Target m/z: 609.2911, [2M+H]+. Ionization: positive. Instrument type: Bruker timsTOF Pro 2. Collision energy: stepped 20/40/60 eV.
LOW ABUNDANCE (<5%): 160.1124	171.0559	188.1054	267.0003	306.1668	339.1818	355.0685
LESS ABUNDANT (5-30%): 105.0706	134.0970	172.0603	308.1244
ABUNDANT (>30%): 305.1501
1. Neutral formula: C16H20N2O4
2. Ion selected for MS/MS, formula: C32H41N4O8+
3. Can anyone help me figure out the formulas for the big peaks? 305.1501 C16H21N2O4+, 188.1054 C12H14NO+, 172.0603 C7H10NO4+, 134.0970 C9H12N+, 105.0706 C8H9+
4. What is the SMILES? c1cccc(CCN2CC(C(=O)N(C)CC(=O)O)CC2=O)c1
5. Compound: 2-{N-methyl-1-[5-oxo-1-(2-phenylethyl)pyrrolidin-3-yl]formamido}acetic acid
